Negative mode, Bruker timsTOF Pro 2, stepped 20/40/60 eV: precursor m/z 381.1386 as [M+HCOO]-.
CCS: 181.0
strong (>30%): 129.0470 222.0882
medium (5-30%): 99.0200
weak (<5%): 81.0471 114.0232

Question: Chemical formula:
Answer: C13H19F3N4O3
Question: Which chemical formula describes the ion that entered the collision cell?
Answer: C14H20F3N4O5-
Question: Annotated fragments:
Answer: 222.0882 C10H12N3O3-, 129.0470 C5H6FN2O-, 99.0200 C3H3N2O2-
Question: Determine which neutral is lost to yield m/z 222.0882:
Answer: C4H8F3NO2
Question: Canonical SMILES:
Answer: C(N(C)C(=O)CNC(=O)NC(C)c1c(C)noc1C)C(F)(F)F
